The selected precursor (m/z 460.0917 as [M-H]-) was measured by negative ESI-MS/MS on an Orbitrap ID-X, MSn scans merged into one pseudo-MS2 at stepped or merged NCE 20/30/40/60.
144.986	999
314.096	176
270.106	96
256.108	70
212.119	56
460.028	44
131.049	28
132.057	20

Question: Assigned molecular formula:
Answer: C22H21ClFN3O3S
Question: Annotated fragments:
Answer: 314.096 C18H17ClNO2-; 144.986 C6H3ClFO-
Question: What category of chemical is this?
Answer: Benzenoids / Phenol ethers
Question: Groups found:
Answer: carboxylic acid, benzene ring, pyridine, thiazole, aryl fluoride, aryl chloride
Question: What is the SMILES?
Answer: O=C(O)C1(Cc2cccc(Nc3nccs3)n2)CCC(Oc2cccc(Cl)c2F)CC1
